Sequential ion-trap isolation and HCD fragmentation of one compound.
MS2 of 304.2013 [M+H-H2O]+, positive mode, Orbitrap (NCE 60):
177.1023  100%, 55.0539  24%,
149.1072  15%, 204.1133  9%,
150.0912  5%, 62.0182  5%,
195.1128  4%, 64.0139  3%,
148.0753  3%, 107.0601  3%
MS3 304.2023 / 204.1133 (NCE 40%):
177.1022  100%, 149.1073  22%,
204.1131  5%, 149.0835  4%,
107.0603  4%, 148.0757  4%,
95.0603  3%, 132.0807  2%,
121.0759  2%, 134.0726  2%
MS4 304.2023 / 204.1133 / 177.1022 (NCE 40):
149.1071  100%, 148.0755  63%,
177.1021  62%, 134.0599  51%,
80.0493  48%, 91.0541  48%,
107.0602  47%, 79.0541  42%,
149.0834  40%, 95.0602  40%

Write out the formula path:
C17H26N3O2+, minus C6H12O gives C11H14N3O+, minus CHN gives C10H13N2O+
Q: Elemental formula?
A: C17H27N3O3
Q: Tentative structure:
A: CCC(C)C(CO)NC(=O)Cn1nc2c(cc1=O)CCCCC2
